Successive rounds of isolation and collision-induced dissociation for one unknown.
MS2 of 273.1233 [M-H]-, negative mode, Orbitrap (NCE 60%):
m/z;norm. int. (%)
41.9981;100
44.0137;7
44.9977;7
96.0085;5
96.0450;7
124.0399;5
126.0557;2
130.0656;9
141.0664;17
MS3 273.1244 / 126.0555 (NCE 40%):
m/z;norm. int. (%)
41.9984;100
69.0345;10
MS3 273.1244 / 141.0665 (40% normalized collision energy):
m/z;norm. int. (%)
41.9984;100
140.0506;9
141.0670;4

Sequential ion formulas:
C15H17N2O3-, minus C9H9NO gives C6H8NO2-
C15H17N2O3-, minus C9H8O gives C6H9N2O2-
{"formula": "C15H18N2O3", "smiles": "O=C1CC(C(=O)NC2c3ccccc3CC2O)CCN1"}
